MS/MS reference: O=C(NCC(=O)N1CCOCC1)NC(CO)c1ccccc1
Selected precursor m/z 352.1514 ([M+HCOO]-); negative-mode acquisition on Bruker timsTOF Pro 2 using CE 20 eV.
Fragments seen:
169.0615 100 C7H9N2O3-
276.1360 73 C14H18N3O3-
288.1360 43 C15H18N3O3-
219.0776 32 C11H11N2O3-
189.0667 29 C10H9N2O2-
306.1464 29 C15H20N3O4-
118.0658 4 C8H8N-
141.0660 3 C6H9N2O2-
CCS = 182.4
